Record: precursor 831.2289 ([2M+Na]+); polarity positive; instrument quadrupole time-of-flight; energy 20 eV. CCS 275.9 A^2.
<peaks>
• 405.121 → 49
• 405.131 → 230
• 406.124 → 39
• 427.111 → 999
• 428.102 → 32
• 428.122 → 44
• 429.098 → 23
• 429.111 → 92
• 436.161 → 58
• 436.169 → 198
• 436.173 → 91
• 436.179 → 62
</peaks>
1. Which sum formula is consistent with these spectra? C23H20N2O3S
